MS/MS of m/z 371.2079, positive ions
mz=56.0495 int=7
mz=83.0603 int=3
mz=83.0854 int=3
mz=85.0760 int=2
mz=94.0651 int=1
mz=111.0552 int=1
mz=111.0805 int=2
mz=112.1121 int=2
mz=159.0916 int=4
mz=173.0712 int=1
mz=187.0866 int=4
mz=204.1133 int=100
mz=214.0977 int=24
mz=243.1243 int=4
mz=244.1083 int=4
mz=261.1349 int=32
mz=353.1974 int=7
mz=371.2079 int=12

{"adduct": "[M+H]+", "formula": "C20H26N4O3", "fragments": "353.1974 C20H25N4O2+; 261.1349 C13H17N4O2+; 214.0977 C12H12N3O+; 204.1133 C11H14N3O+; 56.0495 C3H6N+", "neutral_losses": "H2O (water) to 353.1974", "smiles": "C(=O)(CNC(=O)C1CCCCC1)Nc1c(C)n(C)n(-c2ccccc2)c1=O", "instrument": "Orbitrap ID-X", "collision_energy": "NCE 30"}
